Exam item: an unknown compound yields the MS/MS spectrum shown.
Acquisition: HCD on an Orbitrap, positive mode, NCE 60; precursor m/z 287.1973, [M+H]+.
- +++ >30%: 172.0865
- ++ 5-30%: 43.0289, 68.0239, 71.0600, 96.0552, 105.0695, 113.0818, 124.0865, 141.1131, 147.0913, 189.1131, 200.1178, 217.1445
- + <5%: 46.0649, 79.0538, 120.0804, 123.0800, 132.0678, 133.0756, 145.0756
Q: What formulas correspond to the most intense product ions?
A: 105.0695 C8H9+
Q: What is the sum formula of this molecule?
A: C15H22N6
Q: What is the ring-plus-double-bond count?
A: 8
Q: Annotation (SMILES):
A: CCNc1nc(NCC)nc(Nc2ccc(C)c(C)c2)n1
